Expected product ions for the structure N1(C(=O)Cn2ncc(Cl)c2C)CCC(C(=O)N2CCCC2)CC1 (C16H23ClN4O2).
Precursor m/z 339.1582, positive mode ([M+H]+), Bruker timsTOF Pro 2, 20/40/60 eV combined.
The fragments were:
#mass/charge,RA
72.0812,83
82.0650,53
96.0807,74
102.0111,50
112.0761,104
125.0148,29
126.0914,30
127.0124,397
129.0220,554
157.0157,32
169.0601,152
183.1486,83
186.0436,50
195.1501,69
223.1464,31
240.0894,72
268.0851,37
339.1599,1000
